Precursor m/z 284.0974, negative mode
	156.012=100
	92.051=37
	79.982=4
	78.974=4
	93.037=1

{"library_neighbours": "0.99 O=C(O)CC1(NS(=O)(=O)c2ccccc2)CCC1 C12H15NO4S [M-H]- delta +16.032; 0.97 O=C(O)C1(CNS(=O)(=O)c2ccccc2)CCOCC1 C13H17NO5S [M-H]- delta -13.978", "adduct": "[M-H]-", "neutral_mass": "285.1035", "formula": "C13H19NO4S", "precursor_ion": "C13H18NO4S-", "smiles": "CC(C)(C)C(CC(=O)O)NS(=O)(=O)c1ccccc1", "name": "3-benzenesulfonamido-4,4-dimethylpentanoic acid", "instrument": "Bruker timsTOF Pro 2", "collision_energy": "40 eV", "ccs": "162.1"}
